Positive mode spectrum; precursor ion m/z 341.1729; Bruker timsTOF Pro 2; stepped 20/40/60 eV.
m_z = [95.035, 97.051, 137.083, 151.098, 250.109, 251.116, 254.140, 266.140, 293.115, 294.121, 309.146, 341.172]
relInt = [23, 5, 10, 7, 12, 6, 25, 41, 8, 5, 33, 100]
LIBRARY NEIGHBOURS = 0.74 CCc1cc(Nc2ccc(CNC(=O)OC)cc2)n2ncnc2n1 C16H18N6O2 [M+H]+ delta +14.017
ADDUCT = [M+H]+
NEUTRAL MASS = 340.1648
CANDIDATE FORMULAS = C11H26Cl2N8 (-0.4 ppm), C15H25N4O3P (-2.4 ppm), C17H20N6O2 (+2.5 ppm), C16H30ClFO2S (+5.0 ppm); 49 CHNOPSFCl formulas within 10 ppm
FORMULA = C17H20N6O2
FRAGMENTS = 309.146 C16H17N6O+, 293.115 C15H13N6O+, 266.140 C15H16N5+, 254.140 C14H16N5+, 250.109 C14H12N5+
NEUTRAL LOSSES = CH4O (methanol) to 309.146
SMILES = COC(=O)NCc1ccc(Nc2cc(C(C)C)nc3ncnn23)cc1
NAME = methyl N-[(4-{[5-(propan-2-yl)-[1,2,4]triazolo[1,5-a]pyrimidin-7-yl]amino}phenyl)methyl]carbamate
